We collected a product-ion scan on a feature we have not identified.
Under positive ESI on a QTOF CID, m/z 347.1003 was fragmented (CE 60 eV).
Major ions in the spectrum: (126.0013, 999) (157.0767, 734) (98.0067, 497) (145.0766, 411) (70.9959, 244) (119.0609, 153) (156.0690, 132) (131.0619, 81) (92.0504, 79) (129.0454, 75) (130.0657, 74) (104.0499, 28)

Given [M+H]+, one obtains M = 347.1003 - 1.0073 = 346.0930 Da.
Formula: C16H18N4OS2, +2.4 ppm, RDBE 10 (one of 100 candidates at 10 ppm).
Interpretation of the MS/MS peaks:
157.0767 C10H9N2+, loss of C6H10N2OS2
156.0690 C10H8N2+, loss of C6H11N2OS2
145.0766 C9H9N2+, loss of C7H10N2OS2
131.0619 C8H7N2+, loss of C8H12N2OS2
126.0013 C5H4NOS+, loss of C11H15N3S
119.0609 C7H7N2+, loss of C9H12N2OS2
98.0067 C4H4NS+, loss of C12H15N3OS
Formula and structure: C16H18N4OS2; CSCCC(NC(=O)c1scnc1C)c1nc2ccccc2[nH]1
